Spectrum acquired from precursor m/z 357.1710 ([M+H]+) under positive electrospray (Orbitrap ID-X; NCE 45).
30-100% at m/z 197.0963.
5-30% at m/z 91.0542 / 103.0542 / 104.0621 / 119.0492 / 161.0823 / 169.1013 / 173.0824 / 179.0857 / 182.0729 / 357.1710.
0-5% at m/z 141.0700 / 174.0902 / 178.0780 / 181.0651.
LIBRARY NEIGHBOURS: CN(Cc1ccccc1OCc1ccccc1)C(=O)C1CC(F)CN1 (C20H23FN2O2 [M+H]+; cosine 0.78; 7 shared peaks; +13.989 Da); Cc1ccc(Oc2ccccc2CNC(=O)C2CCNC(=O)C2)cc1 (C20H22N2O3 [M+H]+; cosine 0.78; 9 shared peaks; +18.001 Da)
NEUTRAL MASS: 356.1637
FORMULA: C22H20N4O
PRECURSOR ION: C22H21N4O+
FRAGMENTS: 197.0963 C14H13O+, 119.0492 C8H7O+, 91.0542 C7H7+
DIAGNOSTIC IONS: 91.0542 = benzyl/tropylium
CLASS: Diphenylethers
GROUPS: aniline nitrogen; benzene ring; pyrimidine
SMILES: c1ccc(Oc2ccc(CCNc3ncnc4ccc(N)cc34)cc2)cc1
